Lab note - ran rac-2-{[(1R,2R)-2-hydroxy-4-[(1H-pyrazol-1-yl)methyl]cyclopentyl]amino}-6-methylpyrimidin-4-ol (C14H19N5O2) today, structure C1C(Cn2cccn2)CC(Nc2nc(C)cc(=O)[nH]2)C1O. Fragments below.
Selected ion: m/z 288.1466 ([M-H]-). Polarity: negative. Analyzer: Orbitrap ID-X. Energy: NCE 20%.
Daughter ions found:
mass | abundance % | Annotation
41.998 | 8 | CNO-
124.051 | 13 | C5H6N3O-
220.109 | 4 | C11H14N3O2-
270.136 | 8 | C14H16N5O-
288.147 | 100 | C14H18N5O2-
